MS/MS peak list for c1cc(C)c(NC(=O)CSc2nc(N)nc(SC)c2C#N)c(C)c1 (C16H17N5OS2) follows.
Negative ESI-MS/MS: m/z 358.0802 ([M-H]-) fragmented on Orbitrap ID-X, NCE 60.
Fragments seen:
57.9751   14%; 65.0139   100%; 90.0091   88%; 133.0149   12%; 135.9967   11%; 138.0123   14%; 148.9919   22%; 163.0075   85%; 181.0179   15%; 195.9873   20%; 196.9951   99%; 236.0929   22%
